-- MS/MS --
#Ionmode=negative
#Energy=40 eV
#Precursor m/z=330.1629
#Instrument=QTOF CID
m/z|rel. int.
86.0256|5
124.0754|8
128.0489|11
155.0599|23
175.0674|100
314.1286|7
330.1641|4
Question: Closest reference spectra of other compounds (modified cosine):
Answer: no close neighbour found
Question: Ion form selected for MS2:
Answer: [M-H]-
Question: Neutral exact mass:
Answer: 331.1696
Question: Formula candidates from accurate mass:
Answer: C19H26NO2P (+0.2 ppm), C11H22FN9S (-0.3 ppm), C18H22FN3O2 (+1.7 ppm); 37 CHNOPSFCl formulas within 10 ppm
Question: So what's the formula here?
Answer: C18H22FN3O2
Question: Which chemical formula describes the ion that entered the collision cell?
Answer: C18H21FN3O2-
Question: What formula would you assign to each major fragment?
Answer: 314.1286 C17H17FN3O2-, 175.0674 C10H8FN2-, 155.0599 C10H7N2-, 124.0754 C7H10NO-
Question: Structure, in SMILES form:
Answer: O1CCC(C(=O)NC(C)c2ccc(-n3cc(C)cn3)c(F)c2)CC1
